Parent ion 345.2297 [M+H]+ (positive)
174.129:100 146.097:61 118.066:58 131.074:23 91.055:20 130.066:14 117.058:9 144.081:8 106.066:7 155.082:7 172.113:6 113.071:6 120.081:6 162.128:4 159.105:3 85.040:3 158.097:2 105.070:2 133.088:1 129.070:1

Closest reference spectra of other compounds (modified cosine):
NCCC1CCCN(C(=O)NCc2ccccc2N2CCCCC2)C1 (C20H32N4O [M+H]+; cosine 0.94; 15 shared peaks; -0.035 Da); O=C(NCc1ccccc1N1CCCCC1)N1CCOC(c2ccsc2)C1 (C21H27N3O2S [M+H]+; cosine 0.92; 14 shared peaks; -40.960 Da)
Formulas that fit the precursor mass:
C17H33N2O3P (-1.3 ppm), C19H28N4O2 (+3.5 ppm), C14H29ClN8 (+6.0 ppm); 21 CHNOPSFCl formulas within 10 ppm
Molecular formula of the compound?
C19H28N4O2
Which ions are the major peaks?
174.129 C12H16N+; 146.097 C10H12N+; 131.074 C9H9N+; 118.066 C8H8N+; 91.055 C7H7+
Annotated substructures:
amide; aniline nitrogen; urea; benzene ring; piperidine; pyrrolidine
Report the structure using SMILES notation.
CC(=O)NC1CCN(C(=O)NCc2ccccc2N2CCCCC2)C1
Instrument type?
Bruker timsTOF Pro 2
Collision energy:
60 eV
